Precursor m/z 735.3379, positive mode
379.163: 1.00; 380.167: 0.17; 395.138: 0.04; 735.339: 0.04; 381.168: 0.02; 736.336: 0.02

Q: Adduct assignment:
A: [2M+Na]+
Q: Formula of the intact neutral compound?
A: C20H24N2O4
Q: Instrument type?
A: Bruker timsTOF Pro 2
Q: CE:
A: 20 eV
Q: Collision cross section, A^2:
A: 252.0
